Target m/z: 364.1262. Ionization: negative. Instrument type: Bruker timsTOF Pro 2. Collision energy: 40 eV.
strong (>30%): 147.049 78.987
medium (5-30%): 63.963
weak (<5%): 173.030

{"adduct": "[M-H]-", "neutral_mass": "365.1331", "formula": "C15H27NO5S2", "smiles": "CCCCN(C(=O)CS(=O)(=O)C1CCCC1)C1CCS(=O)(=O)C1"}
